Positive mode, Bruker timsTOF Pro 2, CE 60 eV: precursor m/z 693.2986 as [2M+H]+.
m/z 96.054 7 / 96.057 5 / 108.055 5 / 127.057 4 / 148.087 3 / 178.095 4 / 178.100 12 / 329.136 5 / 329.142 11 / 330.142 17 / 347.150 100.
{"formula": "C17H19FN4O3", "groups": "amide; methoxy; benzene ring; pyrimidine; aryl fluoride", "smiles": "COc1cccc(C(=O)NC2CCOCC2Nc2ccncn2)c1F"}
